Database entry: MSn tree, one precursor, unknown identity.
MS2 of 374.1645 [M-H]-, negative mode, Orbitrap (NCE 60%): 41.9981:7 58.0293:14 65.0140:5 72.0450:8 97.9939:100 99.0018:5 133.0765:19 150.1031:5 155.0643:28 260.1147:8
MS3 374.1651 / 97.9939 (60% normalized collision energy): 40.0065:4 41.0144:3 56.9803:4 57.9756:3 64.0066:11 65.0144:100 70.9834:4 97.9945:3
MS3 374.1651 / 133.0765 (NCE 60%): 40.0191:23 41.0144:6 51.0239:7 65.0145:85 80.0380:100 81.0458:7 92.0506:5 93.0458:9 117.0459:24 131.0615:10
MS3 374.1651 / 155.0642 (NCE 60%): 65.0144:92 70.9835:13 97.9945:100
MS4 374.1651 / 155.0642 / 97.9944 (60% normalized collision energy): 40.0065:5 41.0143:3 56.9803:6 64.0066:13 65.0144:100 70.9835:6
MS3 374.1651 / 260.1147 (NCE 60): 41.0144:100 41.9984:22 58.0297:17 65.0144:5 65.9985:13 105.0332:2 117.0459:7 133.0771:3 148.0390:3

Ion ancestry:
C18H24N5O2S-, minus C15H22N3O2 gives C3H2N2S-
C18H24N5O2S-, minus C10H15N3O2S gives C8H9N2-
C18H24N5O2S-, minus C11H13N3O2 gives C7H11N2S-, minus C4H9 gives C3H2N2S-
What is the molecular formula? C18H25N5O2S. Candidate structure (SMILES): c12c(C(=O)Nc3ncc(C(C)(C)C)s3)cnn1CCC(CNC(C)=O)C2.
